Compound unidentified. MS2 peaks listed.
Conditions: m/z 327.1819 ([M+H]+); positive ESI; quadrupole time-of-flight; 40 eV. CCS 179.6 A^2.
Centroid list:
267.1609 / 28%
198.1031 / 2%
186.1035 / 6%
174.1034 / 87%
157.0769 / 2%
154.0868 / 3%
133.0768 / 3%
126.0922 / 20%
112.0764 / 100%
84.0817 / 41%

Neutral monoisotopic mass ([M+H]+): 327.1819 - 1.0073 = 326.1746 Da
Of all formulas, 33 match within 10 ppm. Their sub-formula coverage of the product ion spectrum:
C9H24FN8O2P +0.7 ppm, 100%
C18H22N4O2 +1.1 ppm, 100%
C16H27N2O3P -4.0 ppm, 100%
C11H19FN10O +5.8 ppm, 100%
Candidate C18H22N4O2 preferred (+1.1 ppm, RDBE 10); candidates such as C16H27N2O3P achieve the same coverage only with more heteroatom kinds.
Main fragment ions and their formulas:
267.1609 C16H19N4+, loss of C2H4O2
186.1035 C11H12N3+, loss of C7H11NO2
174.1034 C10H12N3+, loss of C8H11NO2
154.0868 C8H12NO2+, loss of C10H11N3
126.0922 C7H12NO+, loss of C11H11N3O
112.0764 C6H10NO+, loss of C12H13N3O
84.0817 C5H10N+, loss of C13H13N3O2; tetrahydropyridinium (piperidine type)
Q: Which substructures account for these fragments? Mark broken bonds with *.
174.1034 *Nc1cc(C)n(-c2ccccc2)n1
154.0868 *C(=O)C1CCCN(C(C)=O)C1
126.0922 *C1CCCN(C(C)=O)C1
84.0817 *C1CCCN(*)C1
The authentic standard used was 1-acetyl-N-(5-methyl-1-phenyl-1H-pyrazol-3-yl)piperidine-3-carboxamide, C18H22N4O2, SMILES CC(=O)N1CCCC(C(=O)Nc2cc(C)n(-c3ccccc3)n2)C1.
Note: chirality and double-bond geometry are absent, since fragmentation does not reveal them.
